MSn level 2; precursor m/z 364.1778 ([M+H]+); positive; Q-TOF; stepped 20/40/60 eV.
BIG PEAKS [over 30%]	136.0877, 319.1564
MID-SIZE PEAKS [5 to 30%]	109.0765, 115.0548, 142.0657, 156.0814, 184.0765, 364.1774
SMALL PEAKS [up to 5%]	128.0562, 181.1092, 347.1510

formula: C20H21N5O2
groups: amide; benzene ring; pyridine; pyrazole
name: 5-[3-(isoquinolin-4-yl)propanoyl]-1-methyl-1H,4H,5H,6H,7H-pyrazolo[4,3-c]pyridine-4-carboxamide
smiles: C(N)(=O)C1c2cnn(C)c2CCN1C(=O)CCc1cncc2ccccc12
